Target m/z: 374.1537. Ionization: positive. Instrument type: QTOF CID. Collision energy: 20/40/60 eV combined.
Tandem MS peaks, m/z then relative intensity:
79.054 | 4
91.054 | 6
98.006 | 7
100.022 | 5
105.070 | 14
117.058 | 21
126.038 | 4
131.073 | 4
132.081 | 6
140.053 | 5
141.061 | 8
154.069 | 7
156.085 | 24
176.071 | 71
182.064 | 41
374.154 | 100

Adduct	[M+H]+
Neutral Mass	373.1460
Precursor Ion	C19H24N3O3S+
Fragments	182.064 C9H12NOS+, 176.071 C10H10NO2+, 156.085 C8H14NS+, 141.061 C7H11NS+, 117.058 C8H7N+
Diagnostic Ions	91.054 = benzyl/tropylium
Formula	C19H23N3O3S
Rdbe	10
Groups	amide, carbamate, benzene ring, thiazole
Smiles	Cc1nc(C(C)(C)C)sc1C(=O)NCc1cccc(N2CCOC2=O)c1
